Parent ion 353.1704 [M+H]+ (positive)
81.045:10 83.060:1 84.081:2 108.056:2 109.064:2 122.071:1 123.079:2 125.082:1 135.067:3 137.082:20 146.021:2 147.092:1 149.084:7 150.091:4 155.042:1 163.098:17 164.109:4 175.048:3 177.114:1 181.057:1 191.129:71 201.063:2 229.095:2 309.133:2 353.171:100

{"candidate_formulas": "C16H19F3N6 (+2.3 ppm), C10H24N8O4S (-2.8 ppm), C18H25FN2O2S (+3.0 ppm), C10H21F5N6O2 (-4.2 ppm); 58 CHNOPSFCl formulas within 10 ppm", "formula": "C16H19F3N6", "fragments": "191.129 C10H15N4+; 163.098 C8H11N4+; 137.082 C6H9N4+", "name": "N-methyl-6-[2-({[6-(trifluoromethyl)pyridin-2-yl]amino}methyl)pyrrolidin-1-yl]pyrimidin-4-amine", "smiles": "CNc1cc(N2CCCC2CNc2cccc(C(F)(F)F)n2)ncn1", "instrument": "Bruker timsTOF Pro 2", "collision_energy": "stepped 20/40/60 eV", "ccs": "174.7"}
